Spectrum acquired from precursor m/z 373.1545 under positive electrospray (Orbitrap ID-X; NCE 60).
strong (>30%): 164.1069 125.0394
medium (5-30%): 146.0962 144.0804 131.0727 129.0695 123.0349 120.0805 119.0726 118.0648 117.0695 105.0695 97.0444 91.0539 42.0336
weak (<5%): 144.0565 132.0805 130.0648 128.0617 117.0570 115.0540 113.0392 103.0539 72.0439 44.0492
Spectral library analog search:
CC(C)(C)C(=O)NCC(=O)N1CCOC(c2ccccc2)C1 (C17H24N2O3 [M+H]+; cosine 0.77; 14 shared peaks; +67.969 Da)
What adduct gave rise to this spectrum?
[M+H]+
Monoisotopic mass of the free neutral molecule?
372.1485
Which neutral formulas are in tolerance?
C16H26ClN4O2P (-2.6 ppm), C13H26FN2O7P (+2.8 ppm), C12H22F6N2O4 (-3.1 ppm), C20H21FN2O4 (-3.5 ppm), C20H27ClF2S (-4.8 ppm); 50 CHNOPSFCl formulas within 5 ppm
Anyone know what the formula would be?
C20H21FN2O4
Precursor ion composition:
C20H22FN2O4+
Substructures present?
amide, benzene ring, morpholine, aryl fluoride
What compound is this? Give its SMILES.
Fc1ccc(OCC(=O)NCC(=O)N2CCOC(c3ccccc3)C2)cc1
